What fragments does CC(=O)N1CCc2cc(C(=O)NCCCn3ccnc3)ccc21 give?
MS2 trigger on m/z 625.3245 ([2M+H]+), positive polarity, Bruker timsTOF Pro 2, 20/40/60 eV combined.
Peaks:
data = [(146.059, 7, "C9H8NO+"), (188.070, 17, "C11H10NO2+"), (245.129, 100, "C14H17N2O2+"), (246.125, 15), (313.165, 93, "C17H21N4O2+")]
